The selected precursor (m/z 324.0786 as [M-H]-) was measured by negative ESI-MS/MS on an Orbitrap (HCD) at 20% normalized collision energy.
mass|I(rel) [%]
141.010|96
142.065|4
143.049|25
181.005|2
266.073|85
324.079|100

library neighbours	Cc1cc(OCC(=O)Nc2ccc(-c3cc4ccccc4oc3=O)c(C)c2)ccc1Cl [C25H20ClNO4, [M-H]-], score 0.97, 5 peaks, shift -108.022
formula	C19H16ClNO2
precursor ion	C19H15ClNO2-
fragments	266.073 C17H13ClN-; 142.065 C10H8N-; 141.010 C7H6ClO-
groups	amide, benzene ring, aryl chloride
smiles	Cc1cc(Cl)ccc1OCC(=O)Nc1ccc2ccccc2c1
name	2-(4-chloro-2-methylphenoxy)-N-(2-naphthyl)acetamide
